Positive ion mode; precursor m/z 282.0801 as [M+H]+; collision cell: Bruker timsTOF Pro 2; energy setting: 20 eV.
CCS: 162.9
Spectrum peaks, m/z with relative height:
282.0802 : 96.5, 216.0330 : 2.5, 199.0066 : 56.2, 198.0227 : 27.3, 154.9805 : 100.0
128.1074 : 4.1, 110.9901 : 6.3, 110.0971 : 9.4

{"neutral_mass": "281.0722", "fragments": "199.0066 C8H7O4S+, 198.0227 C8H8NO3S+, 154.9805 C6H3O3S+, 110.9901 C5H3OS+, 110.0971 C7H12N+", "formula": "C13H15NO4S", "smiles": "O=C(O)c1ccc(C(=O)N2CCOC3CCCC32)s1", "name": "5-{octahydrocyclopenta[b][1,4]oxazine-4-carbonyl}thiophene-2-carboxylic acid"}
